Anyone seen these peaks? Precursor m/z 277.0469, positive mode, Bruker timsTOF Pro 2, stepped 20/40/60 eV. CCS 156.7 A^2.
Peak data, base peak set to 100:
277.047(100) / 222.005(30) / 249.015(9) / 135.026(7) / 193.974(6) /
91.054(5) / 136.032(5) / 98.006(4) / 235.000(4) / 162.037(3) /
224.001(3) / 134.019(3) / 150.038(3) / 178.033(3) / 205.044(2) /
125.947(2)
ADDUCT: [M+H]+
FORMULA: C13H12N2OS2
SMILES: C=C1Cn2c(nc3sc4c(c3c2=O)CCCC4)S1
